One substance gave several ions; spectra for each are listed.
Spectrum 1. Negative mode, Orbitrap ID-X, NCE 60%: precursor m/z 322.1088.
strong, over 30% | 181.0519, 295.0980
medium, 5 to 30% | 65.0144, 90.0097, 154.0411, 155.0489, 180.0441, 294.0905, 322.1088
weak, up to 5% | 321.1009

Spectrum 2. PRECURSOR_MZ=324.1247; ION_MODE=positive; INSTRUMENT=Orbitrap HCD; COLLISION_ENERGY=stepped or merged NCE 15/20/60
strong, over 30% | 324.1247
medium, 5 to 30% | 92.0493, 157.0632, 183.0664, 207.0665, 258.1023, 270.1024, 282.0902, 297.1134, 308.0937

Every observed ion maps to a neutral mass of 323.1161 from 322.1088 as [M-H]-, 323.1174 from 324.1247 as [M+H]+.
Question: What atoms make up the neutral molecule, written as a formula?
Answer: C20H13N5
Question: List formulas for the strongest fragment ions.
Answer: from the [M+H]+ precursor, 308.0937 C19H10N5+, 297.1134 C19H13N4+, 282.0902 C18H10N4+, 270.1024 C18H12N3+, 207.0665 C12H7N4+
Question: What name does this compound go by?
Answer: iFSP1
Question: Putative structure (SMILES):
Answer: Cc1ccc(-c2c(C#N)c(N)n3c(nc4ccccc43)c2C#N)cc1
